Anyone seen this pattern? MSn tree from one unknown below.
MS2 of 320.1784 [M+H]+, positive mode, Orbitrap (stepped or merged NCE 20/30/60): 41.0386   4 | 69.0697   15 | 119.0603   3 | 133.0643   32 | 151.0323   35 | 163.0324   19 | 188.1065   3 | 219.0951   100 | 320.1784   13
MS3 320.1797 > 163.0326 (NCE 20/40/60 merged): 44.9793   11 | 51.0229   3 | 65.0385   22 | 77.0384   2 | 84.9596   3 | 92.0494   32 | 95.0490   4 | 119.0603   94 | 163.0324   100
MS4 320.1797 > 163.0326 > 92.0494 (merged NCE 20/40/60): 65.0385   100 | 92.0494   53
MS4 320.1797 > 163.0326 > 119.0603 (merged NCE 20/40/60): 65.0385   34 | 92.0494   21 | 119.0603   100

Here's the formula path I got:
C17H26N3OS+ -(C9H19NO)-> C8H7N2S+ -(C2HNS)-> C6H6N+
C17H26N3OS+ -(C9H19NO)-> C8H7N2S+ -(CS)-> C7H7N2+
{"formula": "C17H25N3OS", "name": "N-pentanoyl-N'-[2-(1-piperidinyl)phenyl]thiourea", "smiles": "CCCCC(=O)NC(=S)Nc1ccccc1N1CCCCC1"}
